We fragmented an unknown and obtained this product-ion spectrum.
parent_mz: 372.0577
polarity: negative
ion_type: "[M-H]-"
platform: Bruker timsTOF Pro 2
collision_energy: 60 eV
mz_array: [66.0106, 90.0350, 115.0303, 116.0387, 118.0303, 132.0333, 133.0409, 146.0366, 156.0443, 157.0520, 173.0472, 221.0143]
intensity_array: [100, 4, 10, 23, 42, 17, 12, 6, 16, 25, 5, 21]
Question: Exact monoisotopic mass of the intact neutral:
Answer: 373.0645
Question: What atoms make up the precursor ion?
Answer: C16H11FN5O3S-
Question: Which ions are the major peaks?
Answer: 221.0143 C8H5N4O2S-; 157.0520 C8H5N4-; 66.0106 C2N3-
Question: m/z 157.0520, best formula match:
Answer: C8H5N4-
Question: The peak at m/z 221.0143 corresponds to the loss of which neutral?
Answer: C8H6FNO
Question: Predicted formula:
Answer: C16H12FN5O3S
Question: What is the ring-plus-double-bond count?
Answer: 13
Question: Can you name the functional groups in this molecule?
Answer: amide, aniline nitrogen, sulfonamide, benzene ring, aryl fluoride
Question: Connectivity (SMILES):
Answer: O=C(NCc1ccccc1F)c1nc2n(n1)-c1ccccc1S(=O)(=O)N2
